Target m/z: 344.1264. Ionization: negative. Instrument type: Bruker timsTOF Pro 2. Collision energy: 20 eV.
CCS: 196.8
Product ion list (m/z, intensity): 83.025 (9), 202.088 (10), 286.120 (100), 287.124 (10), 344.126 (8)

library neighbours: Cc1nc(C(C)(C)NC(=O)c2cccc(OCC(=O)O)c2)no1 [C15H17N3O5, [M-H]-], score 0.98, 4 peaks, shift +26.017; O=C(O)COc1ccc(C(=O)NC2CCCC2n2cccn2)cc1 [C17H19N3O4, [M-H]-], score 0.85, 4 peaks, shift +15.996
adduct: [M-H]-
candidate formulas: C14H26ClF2NO2S (-1.2 ppm), C12H20ClF4N5 (-1.9 ppm), C17H19N3O5 (+3.5 ppm), C17H19F4NO2 (-4.4 ppm), C14H23ClF3NO3 (+5.3 ppm); 61 CHNOPSFCl formulas within 10 ppm
formula: C17H19N3O5
smiles: Cc1nc(C2(NC(=O)c3ccc(OCC(=O)O)cc3)CCCC2)no1
